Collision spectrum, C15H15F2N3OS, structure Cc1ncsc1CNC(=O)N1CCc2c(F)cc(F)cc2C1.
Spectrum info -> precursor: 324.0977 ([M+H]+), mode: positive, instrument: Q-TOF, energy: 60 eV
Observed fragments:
70.9949 30
85.0106 49
86.0059 94 C3H4NS+
100.0215 59 C4H6NS+
112.0217 284 C5H6NS+
113.0296 999 C5H7NS+
114.0010 21
115.0254 45
127.0355 89 C7H5F2+
133.0450 119 C9H6F+
151.0358 67 C9H5F2+
153.0519 92 C9H7F2+
155.0278 647 C6H7N2OS+
157.0246 39
158.0404 27 C10H5FN+
178.0468 88 C10H6F2N+
